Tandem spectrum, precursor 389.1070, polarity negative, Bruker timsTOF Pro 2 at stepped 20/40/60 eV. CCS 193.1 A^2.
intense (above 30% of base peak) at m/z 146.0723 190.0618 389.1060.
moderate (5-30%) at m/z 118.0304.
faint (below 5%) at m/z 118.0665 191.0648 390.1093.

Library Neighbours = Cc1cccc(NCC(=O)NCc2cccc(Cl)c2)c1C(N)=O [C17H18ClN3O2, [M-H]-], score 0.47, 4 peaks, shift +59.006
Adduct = [M-H]-
Formula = C18H16F2N4O4
Precursor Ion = C18H15F2N4O4-
Fragments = 190.0618 C9H8N3O2-, 146.0723 C8H8N3-, 118.0304 C7H4NO-
Groups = ester, amide, benzene ring
Smiles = CCn1nnc2cc(C(=O)OCC(=O)Nc3ccccc3OC(F)F)ccc21
